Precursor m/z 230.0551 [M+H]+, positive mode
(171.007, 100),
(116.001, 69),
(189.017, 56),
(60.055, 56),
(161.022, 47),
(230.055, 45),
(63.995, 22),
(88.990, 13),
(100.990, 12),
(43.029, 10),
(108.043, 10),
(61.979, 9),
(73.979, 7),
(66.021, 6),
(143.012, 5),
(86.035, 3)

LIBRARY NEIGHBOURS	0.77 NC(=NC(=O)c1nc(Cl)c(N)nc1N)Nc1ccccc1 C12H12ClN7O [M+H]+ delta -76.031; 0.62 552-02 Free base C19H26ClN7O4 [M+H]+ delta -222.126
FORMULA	C6H8ClN7O
FRAGMENTS	171.007 C5H4ClN4O+, 143.012 C4H4ClN4+, 108.043 C4H4N4+, 60.055 CH6N3+, 43.029 CH3N2+
CLASS	Diazines / Pyrazines
SMILES	NC(N)=NC(=O)c1nc(Cl)c(N)nc1N
NAME	Amiloride
INSTRUMENT	Orbitrap ID-X, MSn scans merged into one pseudo-MS2
COLLISION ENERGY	stepped or merged NCE 20/30/40/60
